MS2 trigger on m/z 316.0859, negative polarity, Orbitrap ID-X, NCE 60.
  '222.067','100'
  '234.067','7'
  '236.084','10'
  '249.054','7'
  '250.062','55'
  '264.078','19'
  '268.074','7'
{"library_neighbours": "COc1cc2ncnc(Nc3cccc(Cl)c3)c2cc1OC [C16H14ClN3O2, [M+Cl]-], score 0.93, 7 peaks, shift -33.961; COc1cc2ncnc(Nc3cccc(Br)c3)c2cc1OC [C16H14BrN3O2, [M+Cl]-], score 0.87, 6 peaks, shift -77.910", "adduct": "[M+Cl]-", "formula": "C16H15N3O2", "smiles": "COc1cc2ncnc(Nc3ccccc3)c2cc1OC"}
